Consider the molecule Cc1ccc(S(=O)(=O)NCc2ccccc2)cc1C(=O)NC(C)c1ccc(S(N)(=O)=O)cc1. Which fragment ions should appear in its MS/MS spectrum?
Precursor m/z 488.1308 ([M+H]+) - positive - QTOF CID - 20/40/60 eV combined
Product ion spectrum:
Intense (over 30%): m/z 91.0542 [C7H7+]
Moderate (5 to 30%): m/z 120.0807 [C8H10N+] / 184.0431 [C8H10NO2S+] / 305.0954 [C15H17N2O3S+]
Faint (up to 5%): m/z 121.0649 [C8H9O+] / 198.0222 [C8H8NO3S+] / 210.1275 [C15H16N+] / 488.1305 [C23H26N3O5S2+]
CCS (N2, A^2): 212.0
